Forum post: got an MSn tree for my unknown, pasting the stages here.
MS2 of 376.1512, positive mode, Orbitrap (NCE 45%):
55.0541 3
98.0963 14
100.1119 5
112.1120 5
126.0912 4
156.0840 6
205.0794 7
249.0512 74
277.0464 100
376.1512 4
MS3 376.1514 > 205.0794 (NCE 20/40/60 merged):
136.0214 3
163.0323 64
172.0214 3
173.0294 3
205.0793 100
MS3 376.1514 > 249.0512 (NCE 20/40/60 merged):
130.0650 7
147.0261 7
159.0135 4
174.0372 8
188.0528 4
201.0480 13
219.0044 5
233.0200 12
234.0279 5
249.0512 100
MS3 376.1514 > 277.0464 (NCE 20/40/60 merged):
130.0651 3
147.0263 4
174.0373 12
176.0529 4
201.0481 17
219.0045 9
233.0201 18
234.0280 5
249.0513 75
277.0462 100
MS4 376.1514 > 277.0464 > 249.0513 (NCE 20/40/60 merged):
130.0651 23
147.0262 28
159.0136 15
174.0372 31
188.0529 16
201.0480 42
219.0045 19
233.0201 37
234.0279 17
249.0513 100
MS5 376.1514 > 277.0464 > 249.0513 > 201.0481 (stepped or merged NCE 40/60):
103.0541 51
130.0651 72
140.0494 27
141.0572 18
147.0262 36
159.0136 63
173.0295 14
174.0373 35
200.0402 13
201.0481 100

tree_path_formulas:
C19H26N3OS2+ -(C8H13NOS)-> C11H13N2S+
C19H26N3OS2+ -(C7H13NO)-> C12H13N2S2+
C19H26N3OS2+ -(C6H13N)-> C13H13N2OS2+ -(CO)-> C12H13N2S2+ -(CH4S)-> C11H9N2S+
adduct	[M+H]+
formula	C19H25N3OS2
smiles	C1CC(C)CCN1C(=O)CSc1ncnc2sc3c(c12)CCC(C)C3
